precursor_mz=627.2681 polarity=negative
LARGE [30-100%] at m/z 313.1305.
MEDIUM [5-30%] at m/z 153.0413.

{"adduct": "[2M-H]-", "neutral_mass": "314.1379", "formula": "C16H18N4O3", "smiles": "Cc1ccc(C)c2c(C)c(C(=O)NCCc3n[nH]c(=O)[nH]3)oc12", "name": "3,4,7-trimethyl-N-[2-(5-oxo-4,5-dihydro-1H-1,2,4-triazol-3-yl)ethyl]-1-benzofuran-2-carboxamide", "instrument": "Bruker timsTOF Pro 2", "collision_energy": "40 eV", "ccs": "231.2"}
